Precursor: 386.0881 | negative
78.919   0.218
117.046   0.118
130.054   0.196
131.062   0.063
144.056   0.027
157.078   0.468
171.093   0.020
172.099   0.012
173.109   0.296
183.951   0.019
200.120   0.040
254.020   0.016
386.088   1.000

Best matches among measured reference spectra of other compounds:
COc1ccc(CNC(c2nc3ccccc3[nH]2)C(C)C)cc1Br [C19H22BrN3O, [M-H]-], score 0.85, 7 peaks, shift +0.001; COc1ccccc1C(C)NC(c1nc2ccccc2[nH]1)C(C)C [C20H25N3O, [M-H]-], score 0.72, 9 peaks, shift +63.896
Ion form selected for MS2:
[M-H]-
Which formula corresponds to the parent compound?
C19H22BrN3O
Fragment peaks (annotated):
200.120 C12H14N3-, 173.109 C11H13N2-, 157.078 C10H9N2-, 131.062 C8H7N2-, 130.054 C8H6N2-, 117.046 C7H5N2-, 78.919 Br-
Loss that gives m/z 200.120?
C7H7BrO
Diagnostic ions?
78.919 = bromide
Output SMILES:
COc1ccc(Br)cc1CNC(c1nc2ccccc2[nH]1)C(C)C
MS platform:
Bruker timsTOF Pro 2
CE:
stepped 20/40/60 eV
CCS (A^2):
185.1
